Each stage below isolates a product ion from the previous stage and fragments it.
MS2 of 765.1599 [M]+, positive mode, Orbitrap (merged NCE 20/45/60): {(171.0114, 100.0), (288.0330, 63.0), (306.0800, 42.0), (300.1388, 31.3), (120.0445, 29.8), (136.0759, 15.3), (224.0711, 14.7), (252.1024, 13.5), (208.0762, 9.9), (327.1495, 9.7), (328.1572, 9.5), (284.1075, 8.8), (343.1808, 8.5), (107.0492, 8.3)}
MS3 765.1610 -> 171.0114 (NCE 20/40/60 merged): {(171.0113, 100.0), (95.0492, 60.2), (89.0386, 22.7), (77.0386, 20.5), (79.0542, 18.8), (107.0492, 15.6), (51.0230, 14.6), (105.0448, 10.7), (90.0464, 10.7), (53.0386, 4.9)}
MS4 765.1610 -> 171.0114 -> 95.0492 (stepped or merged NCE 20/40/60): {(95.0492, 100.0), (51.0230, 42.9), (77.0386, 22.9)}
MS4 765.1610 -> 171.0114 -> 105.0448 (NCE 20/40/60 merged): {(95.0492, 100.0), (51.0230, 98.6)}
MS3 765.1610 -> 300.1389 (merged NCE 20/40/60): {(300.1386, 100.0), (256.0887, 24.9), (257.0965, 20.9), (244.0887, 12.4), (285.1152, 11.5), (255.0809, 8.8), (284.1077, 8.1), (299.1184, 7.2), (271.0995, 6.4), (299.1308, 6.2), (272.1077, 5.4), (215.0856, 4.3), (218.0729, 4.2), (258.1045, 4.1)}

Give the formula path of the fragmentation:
C37H37N2O10S3+ -(C30H30N2O7S2)-> C7H7O3S+ -(CO2S)-> C6H7O+
- MolecularFormula: C37H37N2O10S3+
- Chemical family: Benzene and substituted derivatives / Phenylmethylamines
- Assigned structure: CCN(Cc1cccc(S(=O)(=O)O)c1)c1ccc(C(=C2C=CC(=[N+](CC)Cc3cccc(S(=O)(=O)O)c3)C=C2)c2ccc(O)cc2S(=O)(=O)O)cc1
